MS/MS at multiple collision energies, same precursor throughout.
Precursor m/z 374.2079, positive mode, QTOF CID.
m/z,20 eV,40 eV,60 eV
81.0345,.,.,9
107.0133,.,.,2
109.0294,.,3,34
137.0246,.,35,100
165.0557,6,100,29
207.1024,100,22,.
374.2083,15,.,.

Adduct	[M+H]+
Fragments	207.1024 C12H15O3+; 165.0557 C9H9O3+; 109.0294 C6H5O2+
Formula	C20H27N3O4
Smiles	CCCOc1ccc(C(=O)N2CCOC(Cn3cccn3)C2)cc1OCC
